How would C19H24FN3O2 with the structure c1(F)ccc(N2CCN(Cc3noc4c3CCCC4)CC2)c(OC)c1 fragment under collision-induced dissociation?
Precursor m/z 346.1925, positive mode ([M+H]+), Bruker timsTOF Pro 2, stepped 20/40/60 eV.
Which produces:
strong (>30%): 208.1016 223.1250 346.1932
medium (5-30%): 152.0517 168.0831 180.0830
weak (<5%): 153.0601 193.0785
Collision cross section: 184.7
